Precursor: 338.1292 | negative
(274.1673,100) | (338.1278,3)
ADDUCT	[M-H]-
FORMULA	C14H21N5O3S
FRAGMENTS	274.1673 C14H20N5O-
SMILES	CN1CCN(C(=O)Nc2ccc3c(c2)N(C)S(=O)(=O)N3C)CC1
INSTRUMENT	Orbitrap ID-X
COLLISION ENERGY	NCE 15
